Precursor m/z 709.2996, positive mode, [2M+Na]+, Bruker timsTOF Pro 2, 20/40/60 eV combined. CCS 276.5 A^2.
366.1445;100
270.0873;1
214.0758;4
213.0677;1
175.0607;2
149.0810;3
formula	C16H18FN7O
precursor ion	C32H36F2N14NaO2+
fragments	366.1445 C16H18FN7NaO+
smiles	Cc1cc(NC(=O)NCCCn2ccnn2)nn1-c1cccc(F)c1
